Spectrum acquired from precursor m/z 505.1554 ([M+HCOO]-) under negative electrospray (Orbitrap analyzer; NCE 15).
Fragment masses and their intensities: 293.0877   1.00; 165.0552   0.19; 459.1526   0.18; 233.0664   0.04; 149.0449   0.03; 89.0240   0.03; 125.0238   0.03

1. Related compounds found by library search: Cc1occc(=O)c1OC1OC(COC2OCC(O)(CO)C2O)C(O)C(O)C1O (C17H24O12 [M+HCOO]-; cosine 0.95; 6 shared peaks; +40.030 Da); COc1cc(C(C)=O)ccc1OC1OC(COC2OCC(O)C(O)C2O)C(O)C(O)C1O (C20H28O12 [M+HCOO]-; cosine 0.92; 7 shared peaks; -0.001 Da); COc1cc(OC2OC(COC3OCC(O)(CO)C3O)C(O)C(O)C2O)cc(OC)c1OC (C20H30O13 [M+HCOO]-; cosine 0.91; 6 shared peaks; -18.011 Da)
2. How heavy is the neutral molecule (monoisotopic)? 460.1581
3. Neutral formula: C20H28O12
4. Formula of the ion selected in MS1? C21H29O14-
5. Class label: Organooxygen compounds
6. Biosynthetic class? Polyketides / Phloroglucinols
7. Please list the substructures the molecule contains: ketone; alcohol; methoxy; glycoside; benzene ring
8. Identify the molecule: Apiopaeonoside
9. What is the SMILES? O1CC(O)(CO)C(O)C1OCC1OC(Oc2cc(OC)ccc2C(C)=O)C(O)C(O)C1O
10. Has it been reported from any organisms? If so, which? Paeonia suffruticosa
